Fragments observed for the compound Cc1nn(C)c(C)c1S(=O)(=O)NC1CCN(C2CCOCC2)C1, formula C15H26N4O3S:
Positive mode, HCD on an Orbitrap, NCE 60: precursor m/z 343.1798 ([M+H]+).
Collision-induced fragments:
BIG PEAKS (above 30% of base peak)	173.038,111.092,70.065,67.054,56.049
MID-SIZE PEAKS (5-30%)	110.096,57.070,55.054
